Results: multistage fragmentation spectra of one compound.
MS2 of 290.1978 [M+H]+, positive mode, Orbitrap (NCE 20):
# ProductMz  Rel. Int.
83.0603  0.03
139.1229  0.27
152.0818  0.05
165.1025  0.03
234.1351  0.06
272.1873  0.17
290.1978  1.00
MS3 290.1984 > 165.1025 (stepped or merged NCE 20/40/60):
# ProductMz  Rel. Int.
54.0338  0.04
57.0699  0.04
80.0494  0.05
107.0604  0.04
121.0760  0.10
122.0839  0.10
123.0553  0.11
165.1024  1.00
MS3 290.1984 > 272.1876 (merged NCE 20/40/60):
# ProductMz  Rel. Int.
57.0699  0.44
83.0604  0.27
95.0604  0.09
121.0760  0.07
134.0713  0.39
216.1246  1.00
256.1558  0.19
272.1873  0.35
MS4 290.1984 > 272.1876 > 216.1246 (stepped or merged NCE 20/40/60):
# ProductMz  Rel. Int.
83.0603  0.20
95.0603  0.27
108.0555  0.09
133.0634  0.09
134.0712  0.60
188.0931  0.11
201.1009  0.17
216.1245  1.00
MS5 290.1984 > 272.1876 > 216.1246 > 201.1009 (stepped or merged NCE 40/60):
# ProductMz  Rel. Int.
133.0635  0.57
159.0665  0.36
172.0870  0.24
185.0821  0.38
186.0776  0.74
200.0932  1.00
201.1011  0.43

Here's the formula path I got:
C15H24N5O+ -(C6H11N3)-> C9H13N2O+
C15H24N5O+ -(H2O)-> C15H22N5+ -(C4H8)-> C11H14N5+ -(CH3)-> C10H11N5+
Which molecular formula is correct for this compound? C15H23N5O. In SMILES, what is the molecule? CCc1[nH]nc(NC(=O)c2cc(C(C)(C)C)nn2C)c1C.
